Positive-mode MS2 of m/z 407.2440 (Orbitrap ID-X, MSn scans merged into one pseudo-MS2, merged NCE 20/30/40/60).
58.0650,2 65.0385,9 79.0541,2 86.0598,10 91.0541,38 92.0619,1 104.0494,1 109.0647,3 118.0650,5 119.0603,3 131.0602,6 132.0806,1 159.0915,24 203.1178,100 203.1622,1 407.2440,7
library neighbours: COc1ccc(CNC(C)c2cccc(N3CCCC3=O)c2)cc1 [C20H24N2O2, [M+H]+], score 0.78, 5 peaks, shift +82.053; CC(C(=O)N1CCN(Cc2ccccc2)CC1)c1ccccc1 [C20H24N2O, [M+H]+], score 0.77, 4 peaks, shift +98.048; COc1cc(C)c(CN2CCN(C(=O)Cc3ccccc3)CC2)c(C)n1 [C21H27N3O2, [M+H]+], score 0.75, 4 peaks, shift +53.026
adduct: [M+H]+
formula: C24H30N4O2
smiles: Cc1ccc(N=C(C(=Nc2ccc(C)cc2)N2CCOCC2)N2CCOCC2)cc1
